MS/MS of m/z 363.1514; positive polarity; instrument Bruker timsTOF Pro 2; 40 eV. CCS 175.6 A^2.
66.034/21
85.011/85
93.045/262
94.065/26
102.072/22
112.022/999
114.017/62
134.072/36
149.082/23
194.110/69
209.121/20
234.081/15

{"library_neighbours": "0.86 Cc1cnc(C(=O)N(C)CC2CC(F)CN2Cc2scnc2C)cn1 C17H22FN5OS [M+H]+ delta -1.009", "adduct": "[M+H]+", "formula": "C15H19FN8S", "precursor_ion": "C15H20FN8S+", "rdbe": "10", "smiles": "Cc1ncsc1CN1CC(F)CC1CN(C)c1ccc2nnnn2n1"}
